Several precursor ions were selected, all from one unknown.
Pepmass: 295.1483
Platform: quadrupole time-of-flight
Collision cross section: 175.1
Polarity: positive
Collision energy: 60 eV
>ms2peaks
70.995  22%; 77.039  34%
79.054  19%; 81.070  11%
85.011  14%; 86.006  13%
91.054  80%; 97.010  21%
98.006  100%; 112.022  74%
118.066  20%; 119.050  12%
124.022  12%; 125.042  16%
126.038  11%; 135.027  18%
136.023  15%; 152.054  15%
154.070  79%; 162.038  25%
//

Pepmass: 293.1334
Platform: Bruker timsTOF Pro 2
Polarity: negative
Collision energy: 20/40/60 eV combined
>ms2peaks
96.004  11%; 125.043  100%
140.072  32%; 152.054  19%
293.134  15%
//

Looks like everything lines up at 294.1410 from 295.1483 as [M+H]+, 294.1407 from 293.1334 as [M-H]- neutral.
1. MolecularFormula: C15H22N2O2S
2. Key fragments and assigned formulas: from the [M+H]+ precursor, 162.038 C9H8NS+; 154.070 C8H12NS+; 112.022 C5H6NS+; 98.006 C4H4NS+; 77.039 C6H5+
3. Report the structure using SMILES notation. O=C(NCC(O)C1CCC1)c1scnc1C1CCCC1
4. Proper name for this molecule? N-(2-cyclobutyl-2-hydroxyethyl)-4-cyclopentyl-1,3-thiazole-5-carboxamide
